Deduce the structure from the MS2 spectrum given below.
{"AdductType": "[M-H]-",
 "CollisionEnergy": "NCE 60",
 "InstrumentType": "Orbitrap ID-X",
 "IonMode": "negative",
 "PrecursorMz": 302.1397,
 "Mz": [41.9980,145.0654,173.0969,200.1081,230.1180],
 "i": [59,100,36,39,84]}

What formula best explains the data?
C17H21NO4
Which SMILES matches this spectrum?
O=C(NC1(C(=O)O)CCOCC1)c1ccc(C2CCC2)cc1
